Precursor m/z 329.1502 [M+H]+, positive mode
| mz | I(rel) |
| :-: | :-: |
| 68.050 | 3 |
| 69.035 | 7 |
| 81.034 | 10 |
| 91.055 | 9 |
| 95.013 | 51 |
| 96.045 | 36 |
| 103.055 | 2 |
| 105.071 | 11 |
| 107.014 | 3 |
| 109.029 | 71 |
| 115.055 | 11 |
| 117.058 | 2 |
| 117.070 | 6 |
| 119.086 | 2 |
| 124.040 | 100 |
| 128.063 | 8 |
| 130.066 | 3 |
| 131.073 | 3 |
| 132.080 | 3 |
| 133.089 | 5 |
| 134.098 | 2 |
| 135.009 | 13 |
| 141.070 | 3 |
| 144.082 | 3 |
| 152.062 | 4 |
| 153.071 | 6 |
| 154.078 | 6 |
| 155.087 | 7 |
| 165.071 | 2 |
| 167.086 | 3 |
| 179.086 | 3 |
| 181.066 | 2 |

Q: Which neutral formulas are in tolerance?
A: C18H20N2O4 (+1.9 ppm), C12H29N2O2PS2 (+6.5 ppm), C11H17FN8O3 (+6.6 ppm), C12H25ClN2O6 (+8.6 ppm); 50 CHNOPSFCl formulas within 10 ppm
Q: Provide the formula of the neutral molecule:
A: C18H20N2O4
Q: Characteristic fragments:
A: 91.055 = benzyl/tropylium
Q: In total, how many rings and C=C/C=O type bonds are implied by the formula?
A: 10
Q: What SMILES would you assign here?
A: Cc1ccccc1C1CN(C(=O)c2ccoc2CC(N)=O)CCO1
Q: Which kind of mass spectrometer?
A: Bruker timsTOF Pro 2
Q: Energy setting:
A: 60 eV
Q: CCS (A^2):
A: 178.0
